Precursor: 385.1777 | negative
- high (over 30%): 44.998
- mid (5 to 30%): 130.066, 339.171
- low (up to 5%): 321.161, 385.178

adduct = [M+HCOO]-
neutral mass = 340.1787
formula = C20H24N2O3
fragments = 339.171 C20H23N2O3-, 321.161 C20H21N2O2-, 130.066 C9H8N-
smiles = CC(C)Oc1ccccc1CNC(=O)NC1c2ccccc2CC1O
instrument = Orbitrap ID-X
collision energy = stepped or merged NCE 15/20/60
